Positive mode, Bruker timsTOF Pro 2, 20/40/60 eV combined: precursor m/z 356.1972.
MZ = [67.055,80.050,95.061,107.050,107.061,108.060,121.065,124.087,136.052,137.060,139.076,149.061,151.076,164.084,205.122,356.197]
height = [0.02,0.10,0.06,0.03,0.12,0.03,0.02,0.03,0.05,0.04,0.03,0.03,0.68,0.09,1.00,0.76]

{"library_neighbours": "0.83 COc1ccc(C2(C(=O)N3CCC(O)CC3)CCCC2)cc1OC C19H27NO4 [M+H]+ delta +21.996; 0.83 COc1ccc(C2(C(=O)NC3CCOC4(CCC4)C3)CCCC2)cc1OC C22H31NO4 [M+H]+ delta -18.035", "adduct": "[M+H]+", "candidate_formulas": "C20H25N3O3 (+0.9 ppm), C16H31ClFNO4 (-7.4 ppm), C12H26FN5O6 (+9.0 ppm); 44 CHNOPSFCl formulas within 10 ppm", "formula": "C20H25N3O3", "precursor_ion": "C20H26N3O3+", "groups": "amide, methoxy, benzene ring, pyrazole", "smiles": "COc1ccc(C2(C(=O)N3CCc4[nH]ncc4C3)CCCC2)cc1OC"}
